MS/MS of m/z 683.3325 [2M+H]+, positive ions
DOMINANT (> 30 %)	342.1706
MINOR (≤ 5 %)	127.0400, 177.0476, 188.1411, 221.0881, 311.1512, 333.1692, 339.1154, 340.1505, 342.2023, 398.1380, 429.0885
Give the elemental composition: C20H23NO4. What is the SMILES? COc1coc(C(=O)N2CCc3ccc(C(C)(C)C)cc3C2)cc1=O. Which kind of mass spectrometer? Bruker timsTOF Pro 2. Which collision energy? 40 eV. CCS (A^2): 265.4.
